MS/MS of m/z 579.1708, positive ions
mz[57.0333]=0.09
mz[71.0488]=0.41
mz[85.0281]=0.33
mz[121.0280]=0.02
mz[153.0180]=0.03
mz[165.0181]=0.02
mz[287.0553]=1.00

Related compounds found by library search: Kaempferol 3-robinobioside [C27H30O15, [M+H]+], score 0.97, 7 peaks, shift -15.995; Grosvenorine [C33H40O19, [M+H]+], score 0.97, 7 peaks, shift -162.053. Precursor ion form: [M+H]+. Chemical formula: C27H30O14. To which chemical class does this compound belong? Phenylpropanoids and polyketides > Flavonoids > Flavonoid glycosides. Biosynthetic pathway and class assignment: Shikimates and Phenylpropanoids / Flavonoids. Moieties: phenol, alcohol, glycoside, benzene ring. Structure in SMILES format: CC1OC(Oc2cc(O)c3c(=O)c(OC4OC(C)C(O)C(O)C4O)c(-c4ccc(O)cc4)oc3c2)C(O)C(O)C1O. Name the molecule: Kaempferitrin. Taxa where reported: Arabidopsis thaliana, Chenopodiastrum murale, Justicia spicigera, Humulus lupulus, among others. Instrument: Orbitrap ID-X. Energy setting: NCE 60%.
